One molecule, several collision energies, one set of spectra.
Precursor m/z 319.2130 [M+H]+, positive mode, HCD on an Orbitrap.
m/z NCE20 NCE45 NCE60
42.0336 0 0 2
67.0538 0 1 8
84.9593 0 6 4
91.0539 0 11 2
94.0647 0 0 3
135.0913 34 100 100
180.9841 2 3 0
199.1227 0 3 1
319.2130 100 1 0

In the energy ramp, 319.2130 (C17H27N4O2+) starts as the base peak and 135.0913 (C8H11N2+) ends as it.
{"formula": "C17H26N4O2", "smiles": "C1C(C(=O)N2CCCC2)OCCN1Cc1c2c(nn1C)CCC2"}
